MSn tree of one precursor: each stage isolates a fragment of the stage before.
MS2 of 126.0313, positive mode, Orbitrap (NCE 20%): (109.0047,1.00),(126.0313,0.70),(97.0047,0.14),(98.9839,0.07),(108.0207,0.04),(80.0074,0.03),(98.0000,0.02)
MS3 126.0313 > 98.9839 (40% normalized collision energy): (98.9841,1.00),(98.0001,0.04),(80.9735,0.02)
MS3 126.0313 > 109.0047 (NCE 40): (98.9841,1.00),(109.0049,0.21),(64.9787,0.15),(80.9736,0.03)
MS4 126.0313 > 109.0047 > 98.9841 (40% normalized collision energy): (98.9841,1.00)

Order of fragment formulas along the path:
C2H9NO3P+ -(H3N)-> C2H6O3P+
1. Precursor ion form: [M+H]+
2. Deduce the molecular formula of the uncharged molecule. C2H8NO3P
3. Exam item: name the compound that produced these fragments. (2-Aminoethyl)phosphonic acid
4. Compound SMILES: NCCP(=O)(O)O
